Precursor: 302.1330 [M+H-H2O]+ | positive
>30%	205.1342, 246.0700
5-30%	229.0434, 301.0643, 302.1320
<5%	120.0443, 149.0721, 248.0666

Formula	C16H21N3O2S
Fragments	246.0700 C12H12N3OS+; 229.0434 C12H9N2OS+; 205.1342 C12H17N2O+; 120.0443 C7H6NO+
Smiles	CC(C)(C)NC(=O)c1cccc(NCc2nc(CO)cs2)c1
Instrument	Bruker timsTOF Pro 2
Collision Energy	20 eV
Ccs	165.1
